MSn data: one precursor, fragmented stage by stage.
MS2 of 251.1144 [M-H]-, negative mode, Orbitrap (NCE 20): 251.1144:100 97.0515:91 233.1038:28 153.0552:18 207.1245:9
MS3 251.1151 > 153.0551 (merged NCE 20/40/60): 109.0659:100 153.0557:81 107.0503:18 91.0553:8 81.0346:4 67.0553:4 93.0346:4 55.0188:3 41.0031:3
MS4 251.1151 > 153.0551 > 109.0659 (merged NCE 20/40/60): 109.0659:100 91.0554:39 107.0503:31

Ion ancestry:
C11H15N4O3- -(C3H6N4)-> C8H9O3- -(CO2)-> C7H9O-
{"formula": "C11H16N4O3", "smiles": "C1CCC(C(=O)O)CC1C(=O)Nc1n[nH]c(C)n1"}
